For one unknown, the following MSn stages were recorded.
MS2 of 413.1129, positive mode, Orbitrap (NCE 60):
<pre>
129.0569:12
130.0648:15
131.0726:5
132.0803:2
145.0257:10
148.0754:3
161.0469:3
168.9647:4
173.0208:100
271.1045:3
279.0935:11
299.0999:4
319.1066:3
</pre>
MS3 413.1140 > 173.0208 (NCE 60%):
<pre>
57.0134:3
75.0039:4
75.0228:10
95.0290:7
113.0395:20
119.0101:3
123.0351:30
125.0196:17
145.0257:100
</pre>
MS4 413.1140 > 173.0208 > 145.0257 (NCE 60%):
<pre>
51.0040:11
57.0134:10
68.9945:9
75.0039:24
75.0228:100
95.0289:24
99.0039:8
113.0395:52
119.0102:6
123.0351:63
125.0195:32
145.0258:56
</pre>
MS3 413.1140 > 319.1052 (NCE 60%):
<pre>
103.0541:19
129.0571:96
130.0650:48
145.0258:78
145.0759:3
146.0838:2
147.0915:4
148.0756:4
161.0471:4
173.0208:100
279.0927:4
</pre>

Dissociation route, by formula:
C19H20F3N2O3S+ -(C11H16N2O2S)-> C8H4F3O+ -(CO)-> C7H4F3+
C19H20F3N2O3S+ -(C2H6O2S)-> C17H14F3N2O+
ADDUCT: [M+H]+
FORMULA: C19H19F3N2O3S
SMILES: CCS(=O)(=O)N1CCCc2cc(NC(=O)c3ccccc3C(F)(F)F)ccc21
NAME: N-[1-(ethanesulfonyl)-1,2,3,4-tetrahydroquinolin-6-yl]-2-(trifluoromethyl)benzamide
